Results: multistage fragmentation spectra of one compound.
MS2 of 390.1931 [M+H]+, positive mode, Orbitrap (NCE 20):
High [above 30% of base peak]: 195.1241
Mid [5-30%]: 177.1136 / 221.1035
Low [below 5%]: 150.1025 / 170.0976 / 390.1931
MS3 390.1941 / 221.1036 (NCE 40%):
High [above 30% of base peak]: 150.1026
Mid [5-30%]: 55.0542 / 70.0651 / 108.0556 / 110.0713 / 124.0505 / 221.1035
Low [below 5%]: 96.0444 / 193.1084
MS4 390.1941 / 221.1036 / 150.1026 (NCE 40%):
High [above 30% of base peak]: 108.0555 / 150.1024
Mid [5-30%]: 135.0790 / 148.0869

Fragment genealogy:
C19H25FN5O3+, minus C9H12FNO gives C10H13N4O2+, minus C2HNO2 gives C8H12N3+
FORMULA: C19H24FN5O3
SMILES: Cn1ccc(N2CCCC(NC(=O)NC(CO)Cc3ccc(F)cc3)C2=O)n1
